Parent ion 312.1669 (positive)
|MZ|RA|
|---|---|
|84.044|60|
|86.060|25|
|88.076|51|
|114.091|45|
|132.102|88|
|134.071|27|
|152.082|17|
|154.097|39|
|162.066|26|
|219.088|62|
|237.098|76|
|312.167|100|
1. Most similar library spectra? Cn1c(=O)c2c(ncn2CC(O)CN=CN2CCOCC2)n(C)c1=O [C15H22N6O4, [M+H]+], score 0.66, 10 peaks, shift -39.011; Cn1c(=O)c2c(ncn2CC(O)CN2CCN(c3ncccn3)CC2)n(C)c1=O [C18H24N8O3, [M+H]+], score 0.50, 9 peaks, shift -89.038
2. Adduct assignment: [M+H]+
3. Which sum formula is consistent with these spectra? C13H21N5O4
4. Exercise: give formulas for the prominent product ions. 237.098 C10H13N4O3+; 219.088 C10H11N4O2+; 132.102 C6H14NO2+
5. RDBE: 6
6. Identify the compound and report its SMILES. CN(CCO)CC(O)Cn1cnc2c1c(=O)n(C)c(=O)n2C
7. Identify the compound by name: Xanthinol
8. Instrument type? Orbitrap ID-X, MSn scans merged into one pseudo-MS2
9. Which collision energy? merged NCE 20/30/40/60
